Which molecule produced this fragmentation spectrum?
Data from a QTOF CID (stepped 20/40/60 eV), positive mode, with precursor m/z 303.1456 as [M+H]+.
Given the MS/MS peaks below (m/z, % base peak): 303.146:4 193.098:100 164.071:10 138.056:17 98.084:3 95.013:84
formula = C15H18N4O3
smiles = O=C(c1ccoc1)N1CCN(Cc2nnc(C3CC3)o2)CC1
